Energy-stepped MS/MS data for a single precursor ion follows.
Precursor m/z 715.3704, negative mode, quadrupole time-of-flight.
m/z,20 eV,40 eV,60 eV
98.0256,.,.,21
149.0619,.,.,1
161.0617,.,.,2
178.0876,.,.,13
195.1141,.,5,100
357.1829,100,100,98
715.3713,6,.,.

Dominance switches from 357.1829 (C20H25N2O4-) to 195.1141 (C10H15N2O2-) across the collision energy range.
Question: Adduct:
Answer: [2M-H]-
Question: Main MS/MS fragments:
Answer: 357.1829 C20H25N2O4-, 195.1141 C10H15N2O2-, 178.0876 C10H12NO2-, 98.0256 C4H4NO2-
Question: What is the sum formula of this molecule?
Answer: C20H26N2O4
Question: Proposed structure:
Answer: O=C(O)C(CNC(=O)C1CC(=O)N(C2CCCC2)C1)Cc1ccccc1
Question: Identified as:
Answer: 2-benzyl-3-[(1-cyclopentyl-5-oxopyrrolidin-3-yl)formamido]propanoic acid
